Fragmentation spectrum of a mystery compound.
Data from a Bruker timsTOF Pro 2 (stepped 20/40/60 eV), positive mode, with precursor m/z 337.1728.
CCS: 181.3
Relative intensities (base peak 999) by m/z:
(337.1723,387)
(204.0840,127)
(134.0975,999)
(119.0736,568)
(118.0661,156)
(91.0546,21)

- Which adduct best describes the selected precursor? [M+H]+
- Which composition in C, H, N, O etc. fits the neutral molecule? C18H22F2N2O2
- Annotation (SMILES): CCc1ccccc1N1CC(C(=O)N2CC(CC(F)F)C2)CC1=O
